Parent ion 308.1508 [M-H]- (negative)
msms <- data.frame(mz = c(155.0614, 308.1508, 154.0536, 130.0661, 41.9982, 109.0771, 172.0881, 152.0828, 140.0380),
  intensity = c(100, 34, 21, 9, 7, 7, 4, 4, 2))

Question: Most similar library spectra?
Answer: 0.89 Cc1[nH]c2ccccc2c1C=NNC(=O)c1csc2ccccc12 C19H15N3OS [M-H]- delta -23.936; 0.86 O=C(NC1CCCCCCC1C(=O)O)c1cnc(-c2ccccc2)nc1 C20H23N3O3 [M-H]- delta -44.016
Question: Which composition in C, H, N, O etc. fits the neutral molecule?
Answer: C17H19N5O
Question: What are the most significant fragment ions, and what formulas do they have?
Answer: 155.0614 C10H7N2-; 154.0536 C10H6N2-; 130.0661 C9H8N-; 109.0771 C6H9N2-; 41.9982 CNO-
Question: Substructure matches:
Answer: amide; benzene ring; indole; pyrazole
Question: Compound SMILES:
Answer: Cc1[nH]c2ccccc2c1C=NNC(=O)c1cc(C(C)C)[nH]n1
Question: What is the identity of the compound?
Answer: 3-isopropyl-N'-[(2-methyl-1H-indol-3-yl)methylene]-1H-pyrazole-5-carbohydrazide
Question: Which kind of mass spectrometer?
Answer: Orbitrap ID-X, MSn scans merged into one pseudo-MS2
Question: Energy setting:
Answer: stepped or merged NCE 20/40/45/60
